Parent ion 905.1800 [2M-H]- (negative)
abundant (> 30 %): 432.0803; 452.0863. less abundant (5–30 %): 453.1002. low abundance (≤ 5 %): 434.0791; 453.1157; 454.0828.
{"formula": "C20H21ClFN3O4S", "instrument": "Bruker timsTOF Pro 2", "collision_energy": "40 eV", "ccs": "281.6"}
